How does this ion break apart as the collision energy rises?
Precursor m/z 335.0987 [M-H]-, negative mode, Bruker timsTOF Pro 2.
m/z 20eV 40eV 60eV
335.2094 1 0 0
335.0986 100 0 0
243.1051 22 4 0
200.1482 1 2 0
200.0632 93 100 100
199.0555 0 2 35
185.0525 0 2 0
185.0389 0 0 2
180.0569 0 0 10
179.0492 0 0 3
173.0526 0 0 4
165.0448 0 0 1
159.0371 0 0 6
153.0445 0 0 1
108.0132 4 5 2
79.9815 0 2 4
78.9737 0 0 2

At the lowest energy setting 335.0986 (C15H16FN4O2S-) is the base peak; at the highest, 200.0632 (C11H7FN3-) is.
- Exercise: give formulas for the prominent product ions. 243.1051 C13H12FN4-; 200.0632 C11H7FN3-; 180.0569 C11H6N3-
- Suggest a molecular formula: C15H17FN4O2S
- Structure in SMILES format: N(CCNc1c(C#N)cnc2c(C)cc(F)cc12)S(=O)(=O)CC
- Name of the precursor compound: N-{2-[(3-cyano-6-fluoro-8-methylquinolin-4-yl)amino]ethyl}ethane-1-sulfonamide
